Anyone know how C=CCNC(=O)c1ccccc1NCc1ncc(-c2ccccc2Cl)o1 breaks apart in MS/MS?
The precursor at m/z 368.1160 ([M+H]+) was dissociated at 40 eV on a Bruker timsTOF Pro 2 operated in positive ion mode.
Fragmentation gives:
101.0391 2
102.0467 3
111.0002 8
132.0449 15
137.0159 100
138.9952 94
171.0555 5
189.1029 2
192.0219 16
311.0591 7
CCS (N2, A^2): 190.4
